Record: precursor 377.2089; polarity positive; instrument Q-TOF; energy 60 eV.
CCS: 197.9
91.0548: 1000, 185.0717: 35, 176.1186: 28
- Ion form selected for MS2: [M+H]+
- Which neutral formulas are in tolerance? C21H24N6O (+1.2 ppm), C16H24F4N6 (+4.7 ppm), C16H30FN4O3P (-6.2 ppm), C19H34Cl2N2O (-8.5 ppm); 61 CHNOPSFCl formulas within 10 ppm
- Formula: C21H24N6O
- Precursor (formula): C21H25N6O+
- Which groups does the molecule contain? amide; benzene ring; piperidine; pyrazole
- Structure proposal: O=C(c1cnn(Cc2ccccc2)c1)N1CCCC(c2nnc3n2CCC3)C1
